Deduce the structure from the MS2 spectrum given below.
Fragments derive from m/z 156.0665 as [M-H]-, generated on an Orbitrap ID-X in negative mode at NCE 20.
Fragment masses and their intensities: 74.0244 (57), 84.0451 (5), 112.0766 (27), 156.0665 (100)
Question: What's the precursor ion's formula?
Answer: C7H10NO3-
Question: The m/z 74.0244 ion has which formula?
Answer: C2H4NO2-
Question: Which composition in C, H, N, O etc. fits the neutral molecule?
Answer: C7H11NO3
Question: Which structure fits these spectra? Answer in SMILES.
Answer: O=C(O)CNC(=O)C1CCC1
